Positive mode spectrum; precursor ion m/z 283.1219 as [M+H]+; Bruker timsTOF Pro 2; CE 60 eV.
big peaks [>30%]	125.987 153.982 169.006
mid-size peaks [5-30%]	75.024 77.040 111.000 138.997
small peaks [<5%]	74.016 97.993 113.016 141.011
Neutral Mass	282.1135
Precursor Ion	C14H20ClN2O2+
Fragments	169.006 C8H6ClO2+, 153.982 C7H3ClO2+, 125.987 C6H3ClO+
Diagnostic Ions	77.040 = phenyl
Formula	C14H19ClN2O2
Rdbe	6
Groups	amide, methoxy, secondary amine, benzene ring, piperidine, aryl chloride
Smiles	c1ccc(Cl)c(C(=O)N2CCCC(NC)C2)c1OC
